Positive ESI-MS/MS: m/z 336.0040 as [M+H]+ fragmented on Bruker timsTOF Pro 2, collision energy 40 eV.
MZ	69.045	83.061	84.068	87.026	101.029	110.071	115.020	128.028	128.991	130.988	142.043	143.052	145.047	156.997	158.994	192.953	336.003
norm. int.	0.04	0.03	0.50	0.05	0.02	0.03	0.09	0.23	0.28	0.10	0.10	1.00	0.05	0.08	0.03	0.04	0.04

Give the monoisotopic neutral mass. 334.9965
Which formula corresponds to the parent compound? C11H11ClFN3O2S2
Count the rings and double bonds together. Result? 7
Translate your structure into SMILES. CC(C)c1nnc(NS(=O)(=O)c2cc(F)ccc2Cl)s1
